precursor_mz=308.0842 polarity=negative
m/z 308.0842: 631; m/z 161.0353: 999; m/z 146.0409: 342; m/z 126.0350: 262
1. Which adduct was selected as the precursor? [M-H]-
2. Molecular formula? C17H12FN3O2
3. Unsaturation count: 13
4. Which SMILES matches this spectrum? O=C(Nc1cccc(C(N)=O)c1)c1cc(F)cc2cccnc12
5. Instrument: Bruker timsTOF Pro 2
6. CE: stepped 20/40/60 eV
7. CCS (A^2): 176.4
